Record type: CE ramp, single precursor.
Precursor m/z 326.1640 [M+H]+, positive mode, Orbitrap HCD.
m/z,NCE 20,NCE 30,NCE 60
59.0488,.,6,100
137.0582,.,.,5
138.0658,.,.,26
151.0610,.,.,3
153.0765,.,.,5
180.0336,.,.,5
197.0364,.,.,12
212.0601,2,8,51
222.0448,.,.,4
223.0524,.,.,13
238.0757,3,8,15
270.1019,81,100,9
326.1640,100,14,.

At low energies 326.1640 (C14H24N5O2S+) dominates the spectrum; 59.0488 (C3H7O+) does so at high energies.
Formula	C14H23N5O2S
Smiles	CCC(C)Sc1nnc(-c2cn(C)nc2OC)n1CCOC
